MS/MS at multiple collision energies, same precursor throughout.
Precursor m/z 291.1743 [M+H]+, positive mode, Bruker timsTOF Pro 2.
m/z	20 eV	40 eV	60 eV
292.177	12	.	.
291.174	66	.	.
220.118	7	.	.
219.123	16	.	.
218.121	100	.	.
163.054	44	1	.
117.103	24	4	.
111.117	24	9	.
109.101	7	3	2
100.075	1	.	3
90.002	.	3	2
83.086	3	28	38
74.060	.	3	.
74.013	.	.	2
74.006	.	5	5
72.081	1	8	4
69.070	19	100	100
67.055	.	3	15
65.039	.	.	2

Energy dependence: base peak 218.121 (C10H20NO2S+) at low CE -> 69.070 (C5H9+) at high CE.
fragments: 218.121 C10H20NO2S+, 117.103 C5H13N2O+, 111.117 C8H15+, 83.086 C6H11+, 69.070 C5H9+, 67.055 C5H7+
formula: C13H26N2O3S
smiles: CCNC(=O)C(C)NS(=O)(=O)CCC1CCCCC1
